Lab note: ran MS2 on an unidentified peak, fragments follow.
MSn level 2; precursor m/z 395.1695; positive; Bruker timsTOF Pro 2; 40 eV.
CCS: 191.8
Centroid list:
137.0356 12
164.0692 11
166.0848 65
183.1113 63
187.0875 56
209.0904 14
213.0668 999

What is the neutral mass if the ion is [M+H]+? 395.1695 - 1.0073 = 394.1622 Da.
Of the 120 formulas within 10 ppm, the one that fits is C19H21F3N4O2 (+1.4 ppm, RDBE 10).
Annotated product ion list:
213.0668 C12H9N2O2+, loss of C7H13F3N2
183.1113 C7H14F3N2+, loss of C12H8N2O2
166.0848 C7H11F3N+, loss of C12H11N3O2
Explained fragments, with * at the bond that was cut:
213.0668 *C(=O)Nc1ccnc(Oc2ccccc2)c1
183.1113 *NCC1CCN(CC(F)(F)F)C1
166.0848 *CC1CCN(CC(F)(F)F)C1
Answer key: 1-(2-phenoxypyridin-4-yl)-3-{[1-(2,2,2-trifluoroethyl)pyrrolidin-3-yl]methyl}urea (C19H21F3N4O2); SMILES O=C(NCC1CCN(CC(F)(F)F)C1)Nc1ccnc(Oc2ccccc2)c1
